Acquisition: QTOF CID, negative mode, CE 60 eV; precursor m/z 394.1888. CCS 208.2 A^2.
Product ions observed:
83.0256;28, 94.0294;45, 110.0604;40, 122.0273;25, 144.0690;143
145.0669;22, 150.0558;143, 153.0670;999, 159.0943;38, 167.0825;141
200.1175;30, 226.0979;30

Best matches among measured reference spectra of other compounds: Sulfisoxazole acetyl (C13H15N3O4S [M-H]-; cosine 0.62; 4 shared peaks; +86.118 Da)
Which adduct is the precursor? [M-H]-
Which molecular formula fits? C21H25N5O3
Structure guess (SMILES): c1cc(-n2nc(C)c(NC(=O)CN3C(=O)NC4(CCCC4)C3=O)c2C)ccc1C
